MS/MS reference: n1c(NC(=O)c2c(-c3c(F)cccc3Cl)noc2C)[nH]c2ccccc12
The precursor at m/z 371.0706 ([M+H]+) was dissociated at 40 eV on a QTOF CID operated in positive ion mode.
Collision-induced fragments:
134.0717(15.6%)
160.0511(3.9%)
168.0016(10.0%)
195.9965(100.0%)
318.0906(2.4%)
Collision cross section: 182.2
